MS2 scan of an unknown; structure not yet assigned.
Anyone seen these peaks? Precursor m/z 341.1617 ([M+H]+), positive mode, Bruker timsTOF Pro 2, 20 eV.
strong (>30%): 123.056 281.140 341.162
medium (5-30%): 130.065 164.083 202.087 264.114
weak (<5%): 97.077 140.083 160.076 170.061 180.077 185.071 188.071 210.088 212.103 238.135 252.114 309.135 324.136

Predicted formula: C18H20N4O3. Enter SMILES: COC(=O)C(Cc1c[nH]c2ccccc12)NC(=O)c1cc(C)nn1C.
